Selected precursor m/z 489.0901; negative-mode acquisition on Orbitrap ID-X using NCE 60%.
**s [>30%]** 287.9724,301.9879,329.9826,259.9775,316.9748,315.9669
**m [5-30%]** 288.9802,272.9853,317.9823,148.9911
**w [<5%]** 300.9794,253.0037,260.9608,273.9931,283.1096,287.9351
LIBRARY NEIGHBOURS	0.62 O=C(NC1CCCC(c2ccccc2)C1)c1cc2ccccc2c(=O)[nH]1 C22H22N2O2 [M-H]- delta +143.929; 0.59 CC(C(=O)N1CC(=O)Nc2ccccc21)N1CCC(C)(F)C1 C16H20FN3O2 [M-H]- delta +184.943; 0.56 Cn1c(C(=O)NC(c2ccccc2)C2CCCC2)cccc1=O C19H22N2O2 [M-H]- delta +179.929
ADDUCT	[M-H]-
FORMULA	C23H21Cl2FN4O3
SMILES	C=CC(=O)N1CCC(Oc2cc3c(Nc4ccc(Cl)c(Cl)c4F)ncnc3cc2OC)CC1
NAME	Poziotinib
